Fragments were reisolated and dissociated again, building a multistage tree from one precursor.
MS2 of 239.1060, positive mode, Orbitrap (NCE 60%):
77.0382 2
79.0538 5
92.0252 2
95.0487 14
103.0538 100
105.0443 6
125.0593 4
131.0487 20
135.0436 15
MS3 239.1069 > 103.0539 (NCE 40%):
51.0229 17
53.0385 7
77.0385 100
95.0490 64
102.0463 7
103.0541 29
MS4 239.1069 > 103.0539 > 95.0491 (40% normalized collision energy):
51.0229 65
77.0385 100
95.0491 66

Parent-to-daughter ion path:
C16H15O2+ -(C8H8O2)-> C8H7+
1. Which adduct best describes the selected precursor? [M+H]+
2. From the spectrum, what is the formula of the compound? C16H14O2
3. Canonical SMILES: COc1ccc(C(=O)C=Cc2ccccc2)cc1
4. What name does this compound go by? 4'-Methoxychalcone
